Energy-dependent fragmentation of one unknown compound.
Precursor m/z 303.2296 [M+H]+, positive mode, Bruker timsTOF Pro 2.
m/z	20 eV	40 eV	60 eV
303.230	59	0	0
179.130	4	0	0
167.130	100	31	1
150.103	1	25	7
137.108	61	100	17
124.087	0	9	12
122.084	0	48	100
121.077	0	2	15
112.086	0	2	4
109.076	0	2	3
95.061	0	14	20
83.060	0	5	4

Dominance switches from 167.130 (C8H15N4+) to 122.084 (C7H10N2+) across the collision energy range.
Interpreted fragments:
167.130 C8H15N4+, 150.103 C8H12N3+, 137.108 C8H13N2+, 124.087 C6H10N3+, 122.084 C7H10N2+, 121.077 C7H9N2+, 95.061 C5H7N2+
What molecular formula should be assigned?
C16H26N6
Structural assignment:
CCc1nc2n(n1)CC(NCc1c[nH]nc1C(C)(C)C)CC2
